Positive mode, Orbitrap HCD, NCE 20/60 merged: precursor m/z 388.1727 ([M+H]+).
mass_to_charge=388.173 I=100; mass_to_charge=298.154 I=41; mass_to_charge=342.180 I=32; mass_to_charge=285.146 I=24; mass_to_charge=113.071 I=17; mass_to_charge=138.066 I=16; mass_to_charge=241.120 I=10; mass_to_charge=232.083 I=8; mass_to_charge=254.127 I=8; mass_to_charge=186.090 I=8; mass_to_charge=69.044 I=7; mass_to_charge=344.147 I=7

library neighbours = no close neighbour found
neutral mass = 387.1655
candidate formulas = C17H21N7O4 (-0.2 ppm), C14H30FN3O4S2 (-1.9 ppm), C17H24ClF2N5O (+4.3 ppm); 45 CHNOPSFCl formulas within 5 ppm
formula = C17H21N7O4
smiles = O=[N+]([O-])c1ccc(Nc2nc(N3CCOCC3)nc(N3CCOCC3)n2)cc1
